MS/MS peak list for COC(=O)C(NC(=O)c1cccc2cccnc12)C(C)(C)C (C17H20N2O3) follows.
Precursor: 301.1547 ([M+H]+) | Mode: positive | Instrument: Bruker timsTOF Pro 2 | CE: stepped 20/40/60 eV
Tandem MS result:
msms:
- [301.1553, 22]
- [269.1291, 2]
- [241.1344, 37]
- [156.0452, 100]
- [155.0611, 6]
- [128.0501, 61]
- [101.0391, 9]
- [77.0388, 3]
Collision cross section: 173.4
